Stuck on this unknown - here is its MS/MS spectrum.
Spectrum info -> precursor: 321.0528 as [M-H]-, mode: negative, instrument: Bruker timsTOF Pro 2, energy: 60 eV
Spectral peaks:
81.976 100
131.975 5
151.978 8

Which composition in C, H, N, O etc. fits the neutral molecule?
C12H13F3N2O3S
Q: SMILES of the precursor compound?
CCC(NC(=O)C1CC1C(=O)O)c1nc(C(F)(F)F)cs1
